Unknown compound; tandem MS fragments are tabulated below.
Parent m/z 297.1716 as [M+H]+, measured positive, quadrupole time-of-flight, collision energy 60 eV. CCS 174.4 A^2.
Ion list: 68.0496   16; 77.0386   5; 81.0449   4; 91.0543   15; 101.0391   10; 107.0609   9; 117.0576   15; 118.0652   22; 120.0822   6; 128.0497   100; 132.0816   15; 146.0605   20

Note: [M+H]+ assumed; M = 297.1716 - 1.0073 = 296.1643 Da.
The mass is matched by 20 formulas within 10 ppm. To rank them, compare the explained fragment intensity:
C17H20N4O +2.1 ppm, 100%
C10H17FN10 +7.3 ppm, 100%
C14H21FN4O2 -1.8 ppm, 58%
C15H25N2O2P -3.5 ppm, 58%
Same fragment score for C17H20N4O and C10H17FN10; reported formula C17H20N4O (error +2.1 ppm, RDBE 10).
Interpreting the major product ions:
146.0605 C9H8NO+, loss of C8H13N3
132.0816 C9H10N+, loss of C8H11N3O
128.0497 C9H6N+, loss of C8H15N3O
118.0652 C8H8N+, loss of C9H13N3O
117.0576 C8H7N+, loss of C9H14N3O
91.0543 C7H7+, loss of C10H14N4O; benzyl/tropylium
68.0496 C4H6N+, loss of C13H15N3O
Parts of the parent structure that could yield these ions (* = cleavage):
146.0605 *C(=O)N1CCc2ccccc21
118.0652 *N1CCc2ccccc21
117.0576 *N1CCc2ccccc21
91.0543 *Cc1ccccc1*
The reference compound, O=C(CCN1CC(n2cccn2)C1)N1CCc2ccccc21, has the formula C17H20N4O.
